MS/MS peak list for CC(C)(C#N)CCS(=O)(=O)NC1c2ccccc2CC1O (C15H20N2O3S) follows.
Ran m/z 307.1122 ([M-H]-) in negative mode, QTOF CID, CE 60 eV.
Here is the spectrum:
strong (>30%): 63.9636 [O2S-]
medium (5-30%): 78.9734 [HNO2S-] 79.9812 [H2NO2S-] 90.9852 [C2H3O2S-]
weak (<5%): 61.9731 144.0431 146.0620 [C9H8NO-] 148.0777 [C9H10NO-] 158.0051 [C9H4NS-]
